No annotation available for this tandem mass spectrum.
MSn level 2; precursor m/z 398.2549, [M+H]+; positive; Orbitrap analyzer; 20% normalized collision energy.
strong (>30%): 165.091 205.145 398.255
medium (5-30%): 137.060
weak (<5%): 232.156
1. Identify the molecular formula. C22H31N5O2
2. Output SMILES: N1(c2ncc3c(n2)CCN(Cc2ccc(OCC)c(OC)c2)C3)CCN(C)CC1
3. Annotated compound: 1-{6-[(4-ETHOXY-3-METHOXYPHENYL)METHYL]-5H,6H,7H,8H-PYRIDO[4,3-D]PYRIMIDIN-2-YL}-4-METHYLPIPERAZINE
